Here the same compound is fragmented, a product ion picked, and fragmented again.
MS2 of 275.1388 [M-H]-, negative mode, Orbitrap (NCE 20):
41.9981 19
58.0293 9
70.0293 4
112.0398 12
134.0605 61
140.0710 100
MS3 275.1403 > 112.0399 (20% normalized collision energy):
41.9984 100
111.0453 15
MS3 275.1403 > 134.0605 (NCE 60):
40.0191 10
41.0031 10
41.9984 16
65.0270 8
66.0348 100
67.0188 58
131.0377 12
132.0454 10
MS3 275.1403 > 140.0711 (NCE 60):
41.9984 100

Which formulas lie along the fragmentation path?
C15H19N2O3- -(C10H13NO)-> C5H6NO2-
C15H19N2O3- -(C7H11NO2)-> C8H8NO-
C15H19N2O3- -(C8H9NO)-> C7H10NO2-
FORMULA: C15H20N2O3
SMILES: O=C(NCCC1(O)CCC1)Nc1cccc2c1CCO2
